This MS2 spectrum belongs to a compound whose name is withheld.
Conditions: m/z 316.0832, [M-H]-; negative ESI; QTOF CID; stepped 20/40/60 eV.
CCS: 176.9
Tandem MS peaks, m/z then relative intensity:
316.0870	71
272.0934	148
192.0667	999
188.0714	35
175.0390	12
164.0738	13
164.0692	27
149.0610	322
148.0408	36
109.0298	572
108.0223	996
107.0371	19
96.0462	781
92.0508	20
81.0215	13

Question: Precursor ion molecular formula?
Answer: C16H14NO6-
Question: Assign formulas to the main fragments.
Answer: 192.0667 C10H10NO3-; 149.0610 C9H9O2-; 109.0298 C6H5O2-; 108.0223 C6H4O2-; 96.0462 C5H6NO-
Question: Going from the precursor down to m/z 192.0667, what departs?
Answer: C6H4O3
Question: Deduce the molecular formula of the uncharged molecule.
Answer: C16H15NO6
Question: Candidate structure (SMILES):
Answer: O1c2ccccc2OC(C)C1C(=O)NCc1ccc(C(=O)O)o1
